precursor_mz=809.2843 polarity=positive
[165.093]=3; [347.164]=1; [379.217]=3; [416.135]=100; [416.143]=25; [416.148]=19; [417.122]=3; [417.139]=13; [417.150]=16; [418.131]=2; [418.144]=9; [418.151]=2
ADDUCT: [2M+Na]+
FORMULA: C17H23N5O4S
RDBE: 9
SMILES: CCOc1ccc(S(=O)(=O)NC2CCCN(c3ccnn3CC)C2=O)cn1
INSTRUMENT: Bruker timsTOF Pro 2
COLLISION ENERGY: 60 eV
CCS: 285.0
